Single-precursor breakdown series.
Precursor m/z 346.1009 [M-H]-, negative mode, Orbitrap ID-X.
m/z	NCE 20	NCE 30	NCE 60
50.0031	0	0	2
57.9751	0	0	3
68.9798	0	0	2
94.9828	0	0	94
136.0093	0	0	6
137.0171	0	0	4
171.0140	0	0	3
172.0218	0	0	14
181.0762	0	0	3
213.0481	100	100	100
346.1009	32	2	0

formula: C20H17N3OS
smiles: Cc1ccccc1NC(=O)c1cc2c(C)nn(-c3ccccc3)c2s1
name: 3-methyl-N-(2-methylphenyl)-1-phenyl-1H-thieno[2,3-c]pyrazole-5-carboxamide
